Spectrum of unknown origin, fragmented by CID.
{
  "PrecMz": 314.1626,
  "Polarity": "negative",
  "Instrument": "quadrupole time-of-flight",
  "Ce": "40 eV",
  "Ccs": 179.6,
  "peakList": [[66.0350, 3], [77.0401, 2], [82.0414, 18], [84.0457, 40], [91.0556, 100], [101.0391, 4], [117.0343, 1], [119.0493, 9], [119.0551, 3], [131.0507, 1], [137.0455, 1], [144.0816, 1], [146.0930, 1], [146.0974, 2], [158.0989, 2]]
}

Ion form [M-H]-; neutral M computed as 314.1626 + 1.0073 = 315.1699.
For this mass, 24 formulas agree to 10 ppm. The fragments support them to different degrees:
C16H21N5O2 +1.1 ppm, 98%
C13H22FN5O3 -2.5 ppm, 98%
C14H26N3O3P -4.1 ppm, 97%
C13H25N5O2S -9.6 ppm, 98%
Tie-break: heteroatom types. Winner C16H21N5O2 (+1.1 ppm, RDBE 9); runner-up C13H22FN5O3 needs more element kinds.
So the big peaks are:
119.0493 C8H7O-, loss of C8H13N5O
101.0391 C8H5-, loss of C8H15N5O2
91.0556 C7H7-, loss of C9H13N5O2
84.0457 C4H6NO-, loss of C12H14N4O
82.0414 C3H4N3-, loss of C13H16N2O2
Matched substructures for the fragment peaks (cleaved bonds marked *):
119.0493 *OC(*)Cc1ccccc1
101.0391 *C(*)Cc1ccccc1
91.0556 *Cc1ccccc1
84.0457 *C1CN(*)CCO1
Best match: C1COC(Cc2ccccc2)CN1C(=O)NCc1ncnn1C [C16H21N5O2]
